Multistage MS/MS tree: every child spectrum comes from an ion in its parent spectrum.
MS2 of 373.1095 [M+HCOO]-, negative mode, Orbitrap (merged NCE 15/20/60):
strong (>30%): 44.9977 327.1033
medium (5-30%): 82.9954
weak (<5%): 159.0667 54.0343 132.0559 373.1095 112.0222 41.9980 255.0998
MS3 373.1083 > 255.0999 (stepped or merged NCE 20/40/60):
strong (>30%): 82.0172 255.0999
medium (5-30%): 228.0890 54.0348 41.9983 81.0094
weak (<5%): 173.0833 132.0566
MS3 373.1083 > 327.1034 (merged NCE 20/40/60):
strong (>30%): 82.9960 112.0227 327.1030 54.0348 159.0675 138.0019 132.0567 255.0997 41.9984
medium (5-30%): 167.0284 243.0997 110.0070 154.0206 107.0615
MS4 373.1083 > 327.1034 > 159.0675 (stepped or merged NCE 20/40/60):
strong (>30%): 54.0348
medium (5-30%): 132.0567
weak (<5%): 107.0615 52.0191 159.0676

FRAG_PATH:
C16H17N6O3S- -(CH2O2)-> C15H15N6OS- -(C7H8N2OS)-> C8H7N4-
{"formula": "C15H16N6OS", "smiles": "Cn1nc(-c2cnccn2)cc1CNC(=O)NCc1cccs1"}
